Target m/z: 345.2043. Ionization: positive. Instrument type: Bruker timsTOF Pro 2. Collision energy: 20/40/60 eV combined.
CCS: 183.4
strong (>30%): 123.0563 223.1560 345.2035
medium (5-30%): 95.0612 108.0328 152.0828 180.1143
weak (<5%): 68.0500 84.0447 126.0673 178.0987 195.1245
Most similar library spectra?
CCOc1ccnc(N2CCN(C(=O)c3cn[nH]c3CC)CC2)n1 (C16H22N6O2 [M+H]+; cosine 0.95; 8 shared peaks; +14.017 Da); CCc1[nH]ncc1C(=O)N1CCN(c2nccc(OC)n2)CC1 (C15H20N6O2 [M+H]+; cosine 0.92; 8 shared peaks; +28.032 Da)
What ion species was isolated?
[M+H]+
Formulas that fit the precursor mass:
C14H25FN6O3 (-0.6 ppm), C16H29ClN4O2 (-2.6 ppm), C17H24N6O2 (+2.8 ppm), C11H26F2N6O4 (-3.9 ppm), C14H28N6O2S (-7.0 ppm); 38 CHNOPSFCl formulas within 10 ppm
Write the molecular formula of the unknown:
C17H24N6O2
Major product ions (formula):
223.1560 C11H19N4O+, 152.0828 C7H10N3O+, 123.0563 C6H7N2O+
Molecular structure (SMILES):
CCc1[nH]ncc1C(=O)N1CCN(c2nc(C)cc(OCC)n2)CC1
